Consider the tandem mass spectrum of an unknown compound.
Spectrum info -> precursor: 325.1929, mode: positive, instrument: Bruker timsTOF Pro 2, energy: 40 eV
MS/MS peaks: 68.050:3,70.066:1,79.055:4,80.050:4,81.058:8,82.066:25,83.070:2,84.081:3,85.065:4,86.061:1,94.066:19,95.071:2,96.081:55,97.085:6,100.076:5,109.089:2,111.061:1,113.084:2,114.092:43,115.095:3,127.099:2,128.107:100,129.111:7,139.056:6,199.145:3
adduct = [M+H]+
neutral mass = 324.1849
fragments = 128.107 C7H14NO+, 114.092 C6H12NO+, 96.081 C6H10N+, 94.066 C6H8N+, 82.066 C5H8N+
formula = C17H25FN2O3
smiles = COC1CC(CN(C)C(=O)COc2cc(C)ccc2F)N(C)C1
